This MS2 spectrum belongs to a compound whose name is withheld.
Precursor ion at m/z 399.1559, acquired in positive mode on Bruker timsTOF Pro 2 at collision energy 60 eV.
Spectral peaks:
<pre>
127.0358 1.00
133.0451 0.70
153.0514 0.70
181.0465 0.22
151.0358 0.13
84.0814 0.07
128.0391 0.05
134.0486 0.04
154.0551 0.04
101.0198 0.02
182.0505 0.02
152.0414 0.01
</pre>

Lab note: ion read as [M+H]+, so M = 399.1559 - 1.0073 = 398.1486 Da.
The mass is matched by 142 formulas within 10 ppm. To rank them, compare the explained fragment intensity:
C19H22ClF3N4 +0.3 ppm, 100%
C14H22N8O4S +0.4 ppm, 100%
C14H19F5N6O2 -0.9 ppm, 100%
C19H24F2N2O3S +2.6 ppm, 100%
Fragment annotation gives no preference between C19H24F2N2O3S and C19H22ClF3N4; C19H24F2N2O3S is the formula (+2.6 ppm, RDBE 8).
Sub-formulas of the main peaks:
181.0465 C10H7F2O+, loss of C9H18N2O2S
153.0514 C9H7F2+, loss of C10H18N2O3S
151.0358 C9H5F2+, loss of C10H20N2O3S
133.0451 C9H6F+, loss of C10H19FN2O3S
127.0358 C7H5F2+, loss of C12H20N2O3S
Likely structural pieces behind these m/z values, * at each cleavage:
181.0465 *C(=O)C1CC1c1c(F)cccc1F
153.0514 *C1CC1c1c(F)cccc1F
151.0358 *C1CC1c1c(F)cccc1F
127.0358 *C(*)c1c(F)cccc1F
Structure: O=C(C1CC1c1c(F)cccc1F)N1CCC(N2CCS(=O)(=O)CC2)CC1 (C19H24F2N2O3S).
